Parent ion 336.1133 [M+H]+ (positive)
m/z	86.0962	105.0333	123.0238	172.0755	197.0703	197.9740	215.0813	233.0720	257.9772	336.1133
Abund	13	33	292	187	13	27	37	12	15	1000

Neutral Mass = 335.1070
Candidate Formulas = C16H18ClF4N (-1.1 ppm), C15H23Cl2NO3 (+1.6 ppm), C19H14FN3O2 (-2.9 ppm); 40 CHNOPSFCl formulas within 5 ppm
Formula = C19H14FN3O2
Fragments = 172.0755 C11H10NO+
Smiles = c1ccccc1-c1nc(Cc2noc(-c3cccc(F)c3)n2)c(C)o1
Instrument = Orbitrap ID-X
Collision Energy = NCE 20
